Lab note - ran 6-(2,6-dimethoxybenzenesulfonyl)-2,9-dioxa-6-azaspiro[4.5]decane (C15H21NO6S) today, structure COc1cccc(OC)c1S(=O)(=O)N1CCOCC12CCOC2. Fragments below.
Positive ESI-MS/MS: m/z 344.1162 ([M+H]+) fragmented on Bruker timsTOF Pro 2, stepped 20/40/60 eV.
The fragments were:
77.039 : 0.42 = C6H5+
79.055 : 0.05 = C6H7+
83.050 : 0.69 = C5H7O+
92.026 : 0.21 = C6H4O+
94.042 : 0.07 = C6H6O+
107.014 : 0.27
107.050 : 0.27 = C7H7O+
109.065 : 0.09 = C7H9O+
110.037 : 0.05 = C6H6O2+
113.006 : 0.08
122.037 : 0.17 = C7H6O2+
125.060 : 0.07 = C7H9O2+
126.092 : 0.12 = C7H12NO+
141.001 : 0.20 = C6H5O2S+
153.055 : 0.17
171.011 : 0.17 = C7H7O3S+
178.017 : 0.12 = C5H8NO4S+
201.022 : 1.00 = C8H9O4S+
244.064 : 0.14 = C10H14NO4S+
344.116 : 0.08 = C15H22NO6S+
